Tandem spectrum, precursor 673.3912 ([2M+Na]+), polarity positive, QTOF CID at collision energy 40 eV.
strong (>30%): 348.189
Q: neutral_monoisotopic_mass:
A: 325.2002
Q: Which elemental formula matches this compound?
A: C16H27N3O4
Q: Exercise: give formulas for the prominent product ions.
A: 348.189 C16H27N3NaO4+
